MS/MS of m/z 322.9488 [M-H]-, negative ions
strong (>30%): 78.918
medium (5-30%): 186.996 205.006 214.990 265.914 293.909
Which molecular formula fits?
C12H9BrN2O2S
Assign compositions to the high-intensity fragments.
293.909 C10H3BrN2O2S-; 214.990 C10H3N2O2S-; 78.918 Br-
Can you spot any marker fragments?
78.918 = bromide
Report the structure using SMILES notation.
CCOc1c(Br)ccc2c1sc1nc[nH]c(=O)c12
Name:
7-bromo-8-ethoxy[1]benzothieno[2,3-d]pyrimidin-4(3H)-one
Instrument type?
Orbitrap ID-X
Collision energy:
NCE 60
